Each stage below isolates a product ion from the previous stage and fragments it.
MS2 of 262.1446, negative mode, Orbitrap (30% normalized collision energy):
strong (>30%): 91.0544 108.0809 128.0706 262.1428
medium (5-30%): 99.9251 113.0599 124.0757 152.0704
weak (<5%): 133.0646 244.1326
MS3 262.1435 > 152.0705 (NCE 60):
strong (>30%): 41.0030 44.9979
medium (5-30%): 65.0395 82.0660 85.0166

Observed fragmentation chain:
C15H20NO3- -(C7H10O)-> C8H10NO2-
How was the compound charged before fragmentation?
[M-H]-
Formula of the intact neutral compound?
C15H21NO3
Compound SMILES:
O=C(O)C1(NC(CO)Cc2ccccc2)CCCC1
